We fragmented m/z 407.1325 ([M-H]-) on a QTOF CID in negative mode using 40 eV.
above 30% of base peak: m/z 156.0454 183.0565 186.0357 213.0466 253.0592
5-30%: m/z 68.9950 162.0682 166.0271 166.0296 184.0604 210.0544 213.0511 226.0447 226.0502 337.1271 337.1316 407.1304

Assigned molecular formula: C19H19F3N4O3
Deduced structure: Cc1cc(=O)c(C(=O)NC2CCCC2C(N)=O)nn1-c1ccccc1C(F)(F)F
